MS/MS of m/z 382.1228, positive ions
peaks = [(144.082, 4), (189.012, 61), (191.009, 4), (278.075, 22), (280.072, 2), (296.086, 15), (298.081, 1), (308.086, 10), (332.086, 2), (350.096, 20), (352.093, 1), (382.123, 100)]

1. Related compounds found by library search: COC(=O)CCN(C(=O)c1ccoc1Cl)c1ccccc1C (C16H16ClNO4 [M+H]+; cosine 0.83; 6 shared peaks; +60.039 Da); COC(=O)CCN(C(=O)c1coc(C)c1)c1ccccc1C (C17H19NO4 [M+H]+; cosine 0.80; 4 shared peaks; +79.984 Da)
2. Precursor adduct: [M+H]+
3. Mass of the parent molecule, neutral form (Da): 381.1147
4. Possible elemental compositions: C13H25ClN5O2PS (0.0 ppm), C20H19N3O3S (+2.1 ppm), C9H20Cl2F3N9 (-4.1 ppm), C12H24ClN7OS2 (-4.5 ppm), C12H17F6N3O4 (+8.4 ppm); 127 CHNOPSFCl formulas within 10 ppm
5. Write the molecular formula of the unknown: C20H19N3O3S
6. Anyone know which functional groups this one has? ester; amide; methoxy; benzene ring; pyridine; thiazole
7. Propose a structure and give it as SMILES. COC(=O)CCN(C(=O)c1csc(-c2ccccn2)n1)c1ccccc1C
8. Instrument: Bruker timsTOF Pro 2
9. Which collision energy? 20 eV
10. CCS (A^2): 188.6
